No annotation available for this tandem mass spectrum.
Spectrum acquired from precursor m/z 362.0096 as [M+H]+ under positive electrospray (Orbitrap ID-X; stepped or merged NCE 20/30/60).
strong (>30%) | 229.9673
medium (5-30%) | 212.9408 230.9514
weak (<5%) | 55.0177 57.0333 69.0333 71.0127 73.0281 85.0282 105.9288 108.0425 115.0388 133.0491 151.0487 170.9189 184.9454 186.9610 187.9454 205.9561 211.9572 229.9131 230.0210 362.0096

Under [M+H]+, neutral M equals 362.0096 - 1.0073 = 361.0023 Da.
Elemental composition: C10H12BrN5O5, +0.4 ppm, RDBE 7.
Diagnostic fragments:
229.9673 C5H5BrN5O+, loss of an anhydropentose (C5H8O4)
212.9408 C5H2BrN4O+, loss of C5H11NO4
151.0487 C5H5N5O+, loss of C5H8BrO4
Product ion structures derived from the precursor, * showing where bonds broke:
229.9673 *n1c(Br)nc2c(=O)nc(N)[nH]c21
212.9408 *c1nc(=O)c2nc(Br)n(*)c2[nH]1
151.0487 *c1nc2c(=O)nc(N)[nH]c2n1*
Is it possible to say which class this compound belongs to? Purine nucleosides
Which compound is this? 8-Bromoguanosine, C10H12BrN5O5, SMILES c1(N)nc(=O)c2nc(Br)n(C3OC(CO)C(O)C3O)c2[nH]1.
